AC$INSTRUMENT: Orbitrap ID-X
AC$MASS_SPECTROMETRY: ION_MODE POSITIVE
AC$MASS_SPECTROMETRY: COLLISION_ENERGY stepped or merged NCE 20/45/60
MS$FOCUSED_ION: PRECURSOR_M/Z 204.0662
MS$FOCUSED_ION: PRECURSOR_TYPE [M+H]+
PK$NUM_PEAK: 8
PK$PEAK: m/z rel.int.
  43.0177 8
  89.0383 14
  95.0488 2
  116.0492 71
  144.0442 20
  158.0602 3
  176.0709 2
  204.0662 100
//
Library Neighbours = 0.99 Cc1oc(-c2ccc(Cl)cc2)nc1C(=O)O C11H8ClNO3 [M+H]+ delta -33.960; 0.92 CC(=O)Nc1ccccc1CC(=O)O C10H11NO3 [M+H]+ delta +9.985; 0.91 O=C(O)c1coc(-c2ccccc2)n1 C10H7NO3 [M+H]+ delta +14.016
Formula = C11H9NO3
Fragments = 144.0442 C9H6NO+; 116.0492 C8H6N+
Smiles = Cc1oc(-c2ccccc2)nc1C(=O)O
